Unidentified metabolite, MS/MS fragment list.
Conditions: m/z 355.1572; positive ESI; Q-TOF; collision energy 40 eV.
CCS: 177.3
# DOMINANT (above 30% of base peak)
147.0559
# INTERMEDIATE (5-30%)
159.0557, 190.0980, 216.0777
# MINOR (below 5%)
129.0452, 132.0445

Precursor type [M+H]+; M(neutral) = 355.1572 - 1.0073 = 354.1499 Da.
68 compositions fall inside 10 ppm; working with C19H19FN4O2 (+2.0 ppm; RDBE 12).
Product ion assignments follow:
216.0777 C11H10N3O2+, loss of C8H10FN
190.0980 C10H12N3O+, loss of C9H8FNO
159.0557 C9H7N2O+, loss of C10H13FN2O
129.0452 C8H5N2+, loss of C11H15FN2O2
Structural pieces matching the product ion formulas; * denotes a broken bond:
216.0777 *C(=O)N(C)Cc1nc2ccccc2c(=O)[nH]1
190.0980 *N(C)Cc1nc2ccccc2c(=O)[nH]1
159.0557 *Cc1nc2ccccc2c(=O)[nH]1
Assigned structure CN(Cc1nc2ccccc2c(=O)[nH]1)C(=O)NCCc1ccc(F)cc1; molecular formula C19H19FN4O2.
